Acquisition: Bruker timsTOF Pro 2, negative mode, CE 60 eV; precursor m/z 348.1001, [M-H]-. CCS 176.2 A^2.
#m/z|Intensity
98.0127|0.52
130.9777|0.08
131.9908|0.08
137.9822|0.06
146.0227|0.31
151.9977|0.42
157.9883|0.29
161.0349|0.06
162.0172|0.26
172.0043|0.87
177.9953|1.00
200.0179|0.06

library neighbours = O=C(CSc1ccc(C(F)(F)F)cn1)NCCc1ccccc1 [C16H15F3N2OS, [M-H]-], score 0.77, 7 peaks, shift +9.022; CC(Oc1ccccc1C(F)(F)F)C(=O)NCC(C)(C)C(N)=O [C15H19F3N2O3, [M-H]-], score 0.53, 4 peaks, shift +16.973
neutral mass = 349.1072
candidate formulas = C14H18F3N3O2S (+0.6 ppm), C11H17ClFN7O3 (+2.4 ppm), C19H18ClF2NO (+8.2 ppm); 89 CHNOPSFCl formulas within 10 ppm
formula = C14H18F3N3O2S
smiles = S(CC(=O)NC(C(N)=O)C(C)(C)C)c1ccc(C(F)(F)F)cn1
